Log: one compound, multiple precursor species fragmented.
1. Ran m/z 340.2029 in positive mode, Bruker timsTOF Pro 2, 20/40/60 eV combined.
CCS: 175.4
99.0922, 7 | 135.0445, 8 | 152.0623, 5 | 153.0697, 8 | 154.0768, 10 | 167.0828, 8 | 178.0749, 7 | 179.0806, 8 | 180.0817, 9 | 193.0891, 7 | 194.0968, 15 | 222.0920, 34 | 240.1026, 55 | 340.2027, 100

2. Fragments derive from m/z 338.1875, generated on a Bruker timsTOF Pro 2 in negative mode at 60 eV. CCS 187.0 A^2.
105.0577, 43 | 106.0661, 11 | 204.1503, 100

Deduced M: 339.1956 from 340.2029 as [M+H]+; 339.1948 from 338.1875 as [M-H]-.
1. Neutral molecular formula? C20H25N3O2
2. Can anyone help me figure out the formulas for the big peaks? from the [M-H]- precursor, 204.1503 C12H18N3-; 106.0661 C7H8N-; 105.0577 C7H7N-
3. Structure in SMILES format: CN1CCN(Cc2cccc(NCc3cccc(C(=O)O)c3)c2)CC1
